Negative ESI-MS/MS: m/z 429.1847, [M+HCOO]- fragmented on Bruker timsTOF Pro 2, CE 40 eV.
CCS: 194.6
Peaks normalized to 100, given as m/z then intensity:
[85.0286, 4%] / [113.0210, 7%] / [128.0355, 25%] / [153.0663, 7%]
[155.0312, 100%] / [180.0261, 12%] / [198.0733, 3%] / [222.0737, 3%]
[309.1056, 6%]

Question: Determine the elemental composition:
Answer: C19H26F2N2O4
Question: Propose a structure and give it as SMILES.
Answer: CC(C)(C)OC(=O)NC(C)(C)C(=O)N1CCOC(c2ccc(F)c(F)c2)C1
